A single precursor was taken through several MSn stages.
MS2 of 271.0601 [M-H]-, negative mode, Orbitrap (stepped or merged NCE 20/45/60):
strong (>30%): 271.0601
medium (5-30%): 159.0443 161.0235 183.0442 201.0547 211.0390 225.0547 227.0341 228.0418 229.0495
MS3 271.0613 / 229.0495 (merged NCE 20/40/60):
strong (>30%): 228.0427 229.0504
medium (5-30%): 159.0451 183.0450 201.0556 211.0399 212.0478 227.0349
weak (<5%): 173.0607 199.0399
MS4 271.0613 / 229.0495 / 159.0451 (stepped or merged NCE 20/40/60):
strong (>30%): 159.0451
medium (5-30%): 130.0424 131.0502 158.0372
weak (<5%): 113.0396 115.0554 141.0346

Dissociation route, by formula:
C15H11O5-, minus C2H2O gives C13H9O4-
{"formula": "C15H12O5", "smiles": "O=C1COc2cc(O)ccc2-c2cc(O)c(O)cc2C1", "name": "Protosappanin A"}
